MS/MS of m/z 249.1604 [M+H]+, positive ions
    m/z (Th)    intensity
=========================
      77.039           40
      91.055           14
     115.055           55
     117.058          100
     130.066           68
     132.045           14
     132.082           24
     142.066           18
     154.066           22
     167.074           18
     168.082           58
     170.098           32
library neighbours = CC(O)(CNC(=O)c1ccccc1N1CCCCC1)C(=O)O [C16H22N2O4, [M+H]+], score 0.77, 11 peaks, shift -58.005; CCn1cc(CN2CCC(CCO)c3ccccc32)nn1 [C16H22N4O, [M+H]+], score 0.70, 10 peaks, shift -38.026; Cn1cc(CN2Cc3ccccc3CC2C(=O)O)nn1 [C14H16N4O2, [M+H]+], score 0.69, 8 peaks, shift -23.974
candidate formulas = C11H21FN2O3 (-2.0 ppm), C14H20N2O2 (+2.6 ppm), C12H25O3P (-4.1 ppm); 7 CHNOPSFCl formulas within 10 ppm
formula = C14H20N2O2
smiles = O=C(NCCO)c1ccccc1NCC1CCC1
instrument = Bruker timsTOF Pro 2
collision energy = 60 eV
ccs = 160.9
